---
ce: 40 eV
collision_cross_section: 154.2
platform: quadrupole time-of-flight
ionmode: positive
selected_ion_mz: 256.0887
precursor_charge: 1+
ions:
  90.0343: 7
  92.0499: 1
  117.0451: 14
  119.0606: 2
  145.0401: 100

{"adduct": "[M+H]+", "neutral_mass": "255.0808", "precursor_ion": "C14H11FN3O+", "fragments": "145.0401 C8H5N2O+, 117.0451 C7H5N2+, 90.0343 C6H4N+", "formula": "C14H10FN3O", "smiles": "c1ccn2ncc(C(=O)Nc3ccccc3F)c2c1", "name": "N-(2-fluorophenyl)pyrazolo[1,5-a]pyridine-3-carboxamide"}
